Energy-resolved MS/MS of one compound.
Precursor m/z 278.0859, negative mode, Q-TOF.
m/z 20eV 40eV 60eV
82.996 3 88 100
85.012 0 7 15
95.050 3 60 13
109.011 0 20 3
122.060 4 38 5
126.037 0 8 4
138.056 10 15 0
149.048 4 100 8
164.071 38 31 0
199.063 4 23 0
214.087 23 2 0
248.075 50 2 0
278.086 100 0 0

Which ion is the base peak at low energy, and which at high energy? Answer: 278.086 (C14H16NO3S-) and 82.996 (C4H3S-), respectively.
Which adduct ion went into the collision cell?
[M-H]-
Annotate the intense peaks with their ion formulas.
248.075 C13H14NO2S-, 164.071 C9H10NO2-, 149.048 C8H7NO2-, 138.056 C7H8NO2-, 122.060 C7H8NO-, 109.011 C6H5S-, 95.050 C6H7O-, 85.012 C4H5S-
Which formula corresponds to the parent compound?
C14H17NO3S
Structure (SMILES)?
Cc1cc(C(=O)NC(CCO)c2cccs2)c(C)o1
